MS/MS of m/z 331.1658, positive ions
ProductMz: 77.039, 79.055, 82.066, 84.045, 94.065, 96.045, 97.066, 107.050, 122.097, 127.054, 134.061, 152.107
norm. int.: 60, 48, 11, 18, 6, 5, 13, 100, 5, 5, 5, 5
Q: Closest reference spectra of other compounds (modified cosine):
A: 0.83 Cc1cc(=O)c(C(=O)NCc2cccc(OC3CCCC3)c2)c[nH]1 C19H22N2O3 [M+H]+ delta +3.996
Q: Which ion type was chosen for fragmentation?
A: [M+H]+
Q: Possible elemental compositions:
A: C10H24ClFN6O3 (+0.8 ppm), C18H22N2O4 (+1.7 ppm), C8H21ClF2N10 (-6.7 ppm), C9H21F3N8S (+7.0 ppm), C13H20F2N6O2 (-9.3 ppm); 48 CHNOPSFCl formulas within 10 ppm
Q: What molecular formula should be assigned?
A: C18H22N2O4
Q: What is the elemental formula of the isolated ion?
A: C18H23N2O4+
Q: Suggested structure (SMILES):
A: O=C1CCC(N2Cc3ccccc3OC3(CCOCC3)C2)C(=O)N1
Q: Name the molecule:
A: 3-{4,5-dihydro-3H-spiro[1,4-benzoxazepine-2,4'-oxan]-4-yl}piperidine-2,6-dione
Q: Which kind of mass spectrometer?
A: Bruker timsTOF Pro 2
Q: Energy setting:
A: 60 eV
Q: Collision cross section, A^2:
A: 175.3
